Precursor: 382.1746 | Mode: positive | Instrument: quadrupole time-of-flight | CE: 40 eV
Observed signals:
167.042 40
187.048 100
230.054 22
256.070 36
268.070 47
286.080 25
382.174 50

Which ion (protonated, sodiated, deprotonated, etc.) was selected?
[M+H]+
Proposed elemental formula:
C19H22F3N3O2
What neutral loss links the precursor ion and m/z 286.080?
C7H12
How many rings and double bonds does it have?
9
List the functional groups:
amide; pyridine; imidazole; trifluoromethyl
What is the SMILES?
O=C(NC1CCOC2(CCCCC2)C1)c1c(C(F)(F)F)nc2ccccn12
